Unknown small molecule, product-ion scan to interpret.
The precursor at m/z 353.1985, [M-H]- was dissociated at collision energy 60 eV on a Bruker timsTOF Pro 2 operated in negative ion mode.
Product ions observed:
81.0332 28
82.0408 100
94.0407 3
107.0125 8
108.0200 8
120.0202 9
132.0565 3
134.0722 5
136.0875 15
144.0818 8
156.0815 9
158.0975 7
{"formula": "C20H26N4O2", "smiles": "Cc1cc(C)c2c(c1)CN(C(=O)Nc1ccnn1CC1CCOC1)CC2"}
